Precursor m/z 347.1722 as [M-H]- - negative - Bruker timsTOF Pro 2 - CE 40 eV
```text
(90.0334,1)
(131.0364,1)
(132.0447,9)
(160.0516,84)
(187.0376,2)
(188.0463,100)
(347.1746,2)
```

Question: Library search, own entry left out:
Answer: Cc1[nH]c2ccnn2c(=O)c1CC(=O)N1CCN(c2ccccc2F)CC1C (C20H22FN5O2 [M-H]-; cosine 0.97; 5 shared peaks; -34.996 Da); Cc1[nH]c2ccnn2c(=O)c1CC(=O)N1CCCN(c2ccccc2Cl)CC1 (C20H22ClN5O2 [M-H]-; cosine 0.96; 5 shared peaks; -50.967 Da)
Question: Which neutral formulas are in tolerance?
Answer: C17H24N4O4 (-0.8 ppm), C17H30ClFN2S (-2.2 ppm), C14H25FN4O5 (-4.1 ppm), C16H27F2N2O2P (+4.8 ppm); 37 CHNOPSFCl formulas within 10 ppm
Question: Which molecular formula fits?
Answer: C17H24N4O4
Question: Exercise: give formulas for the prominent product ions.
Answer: 188.0463 C9H6N3O2-; 160.0516 C8H6N3O-
Question: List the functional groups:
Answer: amide; methoxy; morpholine; pyrazole; pyrimidine
Question: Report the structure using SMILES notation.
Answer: COCC1CN(C(=O)Cc2c(C)[nH]c3ccnn3c2=O)CC(C)(C)O1
Question: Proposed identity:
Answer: 6-{2-[6-(methoxymethyl)-2,2-dimethylmorpholin-4-yl]-2-oxoethyl}-5-methyl-4H,7H-pyrazolo[1,5-a]pyrimidin-7-one
